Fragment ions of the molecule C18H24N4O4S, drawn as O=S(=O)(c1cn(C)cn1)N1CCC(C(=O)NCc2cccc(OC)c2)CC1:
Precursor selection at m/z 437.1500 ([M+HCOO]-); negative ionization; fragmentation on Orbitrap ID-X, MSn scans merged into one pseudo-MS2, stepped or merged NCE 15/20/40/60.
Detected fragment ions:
30-100%: m/z 44.9976
5-30%: m/z 77.9655, 160.0184, 391.1445
0-5%: m/z 78.9733, 145.0075, 437.1503
